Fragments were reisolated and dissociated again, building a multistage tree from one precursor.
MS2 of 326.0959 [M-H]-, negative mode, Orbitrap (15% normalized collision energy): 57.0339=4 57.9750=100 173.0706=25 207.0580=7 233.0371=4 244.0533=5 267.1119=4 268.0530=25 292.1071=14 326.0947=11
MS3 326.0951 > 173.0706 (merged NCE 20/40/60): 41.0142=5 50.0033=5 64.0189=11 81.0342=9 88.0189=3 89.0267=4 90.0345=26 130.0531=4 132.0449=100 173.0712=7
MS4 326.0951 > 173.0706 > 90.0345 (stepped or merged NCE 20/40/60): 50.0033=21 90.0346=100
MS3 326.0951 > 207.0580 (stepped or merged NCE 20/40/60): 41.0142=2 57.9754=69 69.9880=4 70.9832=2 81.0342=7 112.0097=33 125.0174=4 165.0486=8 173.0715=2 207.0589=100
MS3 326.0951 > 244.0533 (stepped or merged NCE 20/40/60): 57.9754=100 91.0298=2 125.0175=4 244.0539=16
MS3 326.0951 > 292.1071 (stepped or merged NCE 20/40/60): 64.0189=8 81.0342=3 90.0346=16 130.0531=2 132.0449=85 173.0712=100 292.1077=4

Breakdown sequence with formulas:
C17H16N3O2S- -(H2S)-> C17H14N3O2-
- Molecular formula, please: C17H17N3O2S
- Which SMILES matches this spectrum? CC1=C(C(=O)Nc2ccccc2)C(c2ccc(C)o2)NC(=S)N1
